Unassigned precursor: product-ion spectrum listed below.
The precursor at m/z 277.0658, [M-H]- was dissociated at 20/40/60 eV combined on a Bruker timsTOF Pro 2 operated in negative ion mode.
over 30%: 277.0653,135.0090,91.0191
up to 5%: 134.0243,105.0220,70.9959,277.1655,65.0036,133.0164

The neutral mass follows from [M-H]- as 277.0658 + 1.0073 = 278.0731 Da.
Mass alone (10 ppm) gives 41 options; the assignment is C13H14N2O3S, error +2.0 ppm, RDBE 8.
Explained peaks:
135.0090 C7H3O3-, loss of C6H10N2S
91.0191 C6H3O-, loss of C7H10N2O2S
Fragment-to-structure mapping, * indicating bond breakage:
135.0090 *C(=O)c1c(O)cccc1O
Match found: C13H14N2O3S / O=C(NCc1sc(C)nc1C)c1c(O)cccc1O
